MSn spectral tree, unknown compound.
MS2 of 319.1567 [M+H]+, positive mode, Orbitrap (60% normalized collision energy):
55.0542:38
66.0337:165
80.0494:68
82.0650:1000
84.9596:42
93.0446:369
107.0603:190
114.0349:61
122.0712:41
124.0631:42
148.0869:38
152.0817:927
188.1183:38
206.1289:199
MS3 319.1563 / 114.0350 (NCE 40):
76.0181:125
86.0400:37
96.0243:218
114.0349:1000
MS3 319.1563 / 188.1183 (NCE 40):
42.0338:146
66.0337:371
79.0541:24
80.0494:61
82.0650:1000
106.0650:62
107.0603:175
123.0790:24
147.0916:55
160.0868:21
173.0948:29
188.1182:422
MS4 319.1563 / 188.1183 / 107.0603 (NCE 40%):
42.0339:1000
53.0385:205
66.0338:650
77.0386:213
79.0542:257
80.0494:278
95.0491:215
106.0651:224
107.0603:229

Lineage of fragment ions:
C16H20FN4O2+, minus C11H15N3O gives C5H5FNO+
C16H20FN4O2+, minus C5H6FNO2 gives C11H14N3+, minus C5H7N gives C6H7N2+
{"formula": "C16H19FN4O2", "smiles": "c1(OC2CCN(c3cc(C)nc(CO)n3)CC2)ncccc1F"}
